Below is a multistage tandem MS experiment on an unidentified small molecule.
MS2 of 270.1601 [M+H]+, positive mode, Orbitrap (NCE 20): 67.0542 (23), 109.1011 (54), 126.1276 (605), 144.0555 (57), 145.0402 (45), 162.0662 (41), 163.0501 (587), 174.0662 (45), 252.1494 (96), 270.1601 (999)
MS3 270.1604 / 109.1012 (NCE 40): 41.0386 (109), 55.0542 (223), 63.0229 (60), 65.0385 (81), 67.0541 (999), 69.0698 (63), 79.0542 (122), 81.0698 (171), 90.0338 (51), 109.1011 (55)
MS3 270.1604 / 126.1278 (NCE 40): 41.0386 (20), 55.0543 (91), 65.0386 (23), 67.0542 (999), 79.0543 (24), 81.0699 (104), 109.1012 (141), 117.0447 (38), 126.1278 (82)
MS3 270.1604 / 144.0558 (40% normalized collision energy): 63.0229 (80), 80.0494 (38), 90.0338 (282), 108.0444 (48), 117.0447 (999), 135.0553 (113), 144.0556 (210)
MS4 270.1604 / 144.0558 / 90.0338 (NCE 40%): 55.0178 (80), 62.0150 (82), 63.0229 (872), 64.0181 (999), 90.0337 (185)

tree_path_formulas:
C16H20N3O+, minus C8H7N3O gives C8H13+
C16H20N3O+, minus C8H4N2O gives C8H16N+
C16H20N3O+, minus C8H14O gives C8H6N3+, minus C2H2N2 gives C6H4N+
Formula	C16H19N3O
Smiles	c12ncccc1[nH]cc2C(=O)N1CCCC1C1CCC1
